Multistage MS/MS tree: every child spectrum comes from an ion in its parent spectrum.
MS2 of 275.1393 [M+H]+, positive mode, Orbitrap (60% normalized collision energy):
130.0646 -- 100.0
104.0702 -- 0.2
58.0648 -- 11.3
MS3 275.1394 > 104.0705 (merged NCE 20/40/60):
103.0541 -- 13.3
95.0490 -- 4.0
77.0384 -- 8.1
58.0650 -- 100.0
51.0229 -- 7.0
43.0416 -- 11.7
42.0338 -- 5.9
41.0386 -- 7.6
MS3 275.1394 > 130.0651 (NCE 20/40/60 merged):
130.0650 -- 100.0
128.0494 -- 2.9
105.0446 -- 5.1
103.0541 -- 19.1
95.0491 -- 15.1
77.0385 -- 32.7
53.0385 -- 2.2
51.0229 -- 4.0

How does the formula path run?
C15H19N2O3+ -(C11H9NO)-> C4H10NO2+
C15H19N2O3+ -(C6H11NO3)-> C9H8N+
formula	C15H18N2O3
class	Amino acids, peptides, and analogues
name	2-{[3-(1H-indol-3-yl)propanoyl]amino}butanoic acid
smiles	CCC(NC(=O)CCc1c[nH]c2ccccc12)C(=O)O
